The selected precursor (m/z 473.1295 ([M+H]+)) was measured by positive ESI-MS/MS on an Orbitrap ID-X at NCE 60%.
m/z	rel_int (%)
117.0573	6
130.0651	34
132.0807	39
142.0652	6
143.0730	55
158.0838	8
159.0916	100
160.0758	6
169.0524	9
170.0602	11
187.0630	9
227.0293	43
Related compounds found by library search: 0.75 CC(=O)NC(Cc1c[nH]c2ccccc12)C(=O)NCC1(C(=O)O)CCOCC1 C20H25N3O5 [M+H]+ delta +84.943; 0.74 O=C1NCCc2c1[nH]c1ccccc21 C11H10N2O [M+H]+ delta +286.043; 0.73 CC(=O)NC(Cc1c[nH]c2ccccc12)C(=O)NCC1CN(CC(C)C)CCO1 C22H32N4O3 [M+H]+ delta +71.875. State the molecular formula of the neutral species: C22H18F6N2O3. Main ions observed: 187.0630 C11H9NO2+; 170.0602 C11H8NO+; 169.0524 C11H7NO+; 159.0916 C10H11N2+; 158.0838 C10H10N2+; 143.0730 C10H9N+; 132.0807 C9H10N+; 130.0651 C9H8N+. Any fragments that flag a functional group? 159.0916 = tryptophan immonium, 130.0651 = indolylmethyl (quinolinium). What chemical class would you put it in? Amino acids, peptides, and analogues. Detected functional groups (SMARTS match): ester; amide; benzene ring; indole; trifluoromethyl. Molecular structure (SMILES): CC(=O)NC(Cc1c[nH]c2ccccc12)C(=O)OCc1cc(C(F)(F)F)cc(C(F)(F)F)c1.
